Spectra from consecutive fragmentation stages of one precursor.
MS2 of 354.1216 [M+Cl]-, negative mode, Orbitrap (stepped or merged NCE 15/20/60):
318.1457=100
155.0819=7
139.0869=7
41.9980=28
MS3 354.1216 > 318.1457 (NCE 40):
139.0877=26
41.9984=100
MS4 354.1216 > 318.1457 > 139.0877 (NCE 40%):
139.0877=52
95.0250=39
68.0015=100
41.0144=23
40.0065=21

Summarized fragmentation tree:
C16H21ClN3O4- -(ClH)-> C16H20N3O4-
1. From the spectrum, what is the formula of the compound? C16H21N3O4
2. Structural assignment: CCC(CC)C(=O)Nc1nonc1-c1ccc(OC)c(OC)c1
